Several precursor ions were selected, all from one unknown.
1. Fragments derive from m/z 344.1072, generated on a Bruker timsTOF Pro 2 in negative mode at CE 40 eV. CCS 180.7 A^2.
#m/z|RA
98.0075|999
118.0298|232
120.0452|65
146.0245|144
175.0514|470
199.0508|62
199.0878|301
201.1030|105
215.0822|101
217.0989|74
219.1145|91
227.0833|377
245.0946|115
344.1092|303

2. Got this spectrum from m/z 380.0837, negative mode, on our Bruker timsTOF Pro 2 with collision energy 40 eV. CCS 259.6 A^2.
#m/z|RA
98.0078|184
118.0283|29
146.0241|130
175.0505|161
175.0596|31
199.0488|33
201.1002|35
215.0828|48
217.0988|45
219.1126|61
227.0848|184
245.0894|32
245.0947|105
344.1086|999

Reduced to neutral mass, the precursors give 345.1145 from 344.1072 as [M-H]-, 345.1143 from 380.0837 as [M+Cl]-.
Question: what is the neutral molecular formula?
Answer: C17H19N3O3S
Question: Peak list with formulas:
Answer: from the [M-H]- precursor, 227.0833 C13H11N2O2-; 199.0878 C12H11N2O-; 175.0514 C9H7N2O2-; 118.0298 C7H4NO-; 98.0075 C4H4NS-
Question: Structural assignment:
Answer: Cc1nscc1C(=O)Nc1cccc(C(=O)N2CCCC(O)C2)c1
